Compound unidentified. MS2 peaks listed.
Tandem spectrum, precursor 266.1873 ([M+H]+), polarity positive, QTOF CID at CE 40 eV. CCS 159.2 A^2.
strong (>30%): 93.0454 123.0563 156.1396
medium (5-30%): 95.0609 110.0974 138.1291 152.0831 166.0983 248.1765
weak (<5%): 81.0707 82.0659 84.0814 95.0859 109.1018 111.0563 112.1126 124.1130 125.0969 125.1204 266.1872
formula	C14H23N3O2
rdbe	5
groups	alcohol; methoxy; tertiary amine
smiles	COc1nccnc1CN1CCC(O)CC(C)(C)C1
